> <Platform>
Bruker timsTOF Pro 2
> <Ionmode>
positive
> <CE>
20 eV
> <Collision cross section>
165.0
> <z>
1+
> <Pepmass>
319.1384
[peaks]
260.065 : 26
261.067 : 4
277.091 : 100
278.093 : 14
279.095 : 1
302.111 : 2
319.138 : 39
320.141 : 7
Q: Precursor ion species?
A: [M+H]+
Q: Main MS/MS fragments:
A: 277.091 C10H12F3N4O2+, 260.065 C10H9F3N3O2+
Q: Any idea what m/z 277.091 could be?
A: C10H12F3N4O2+
Q: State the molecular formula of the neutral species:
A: C13H17F3N4O2
Q: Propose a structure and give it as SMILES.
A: CC(C)Oc1nccnc1N1CC(C(N)=O)C(C(F)(F)F)C1
